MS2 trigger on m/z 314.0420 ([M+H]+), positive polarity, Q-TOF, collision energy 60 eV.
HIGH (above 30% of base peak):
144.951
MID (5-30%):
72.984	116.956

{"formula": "C14H13ClFNO2S", "groups": "amide, benzene ring, thiophene, aryl fluoride, aryl chloride", "smiles": "CC(COc1cccc(F)c1)NC(=O)c1ccc(Cl)s1"}
